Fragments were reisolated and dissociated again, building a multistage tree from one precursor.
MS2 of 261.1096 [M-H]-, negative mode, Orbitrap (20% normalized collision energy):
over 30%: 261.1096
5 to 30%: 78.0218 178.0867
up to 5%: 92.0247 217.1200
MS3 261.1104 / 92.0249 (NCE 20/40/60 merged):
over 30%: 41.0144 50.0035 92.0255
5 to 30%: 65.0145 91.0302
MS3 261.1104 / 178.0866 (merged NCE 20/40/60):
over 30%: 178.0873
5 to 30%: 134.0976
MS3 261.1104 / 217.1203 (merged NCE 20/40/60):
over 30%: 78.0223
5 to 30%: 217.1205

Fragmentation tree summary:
C11H13N6O2-, minus CO2 gives C10H13N6-
{"formula": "C11H14N6O2", "smiles": "O=C(O)CC1CCCN(c2ccc3nnnn3n2)C1"}
